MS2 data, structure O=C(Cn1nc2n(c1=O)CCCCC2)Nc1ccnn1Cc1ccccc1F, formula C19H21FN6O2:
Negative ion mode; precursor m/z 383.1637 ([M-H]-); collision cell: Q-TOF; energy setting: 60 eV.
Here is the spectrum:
MAJOR: 142.0665; 152.0833; 168.0573; 170.0721
MODERATE: 108.0201; 116.0500; 140.0507; 150.0665
CCS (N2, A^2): 188.1
